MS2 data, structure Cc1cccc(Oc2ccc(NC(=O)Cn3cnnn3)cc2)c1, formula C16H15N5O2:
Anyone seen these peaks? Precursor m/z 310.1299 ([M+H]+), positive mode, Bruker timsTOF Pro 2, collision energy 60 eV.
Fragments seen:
104.0500 (1000) (C7H6N+) / 115.0547 (285) / 127.0553 (225) / 128.0624 (329) / 129.0698 (261) / 153.0699 (314) (C12H9+) / 155.0854 (271) (C12H11+) / 168.0572 (363)
CCS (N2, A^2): 187.2
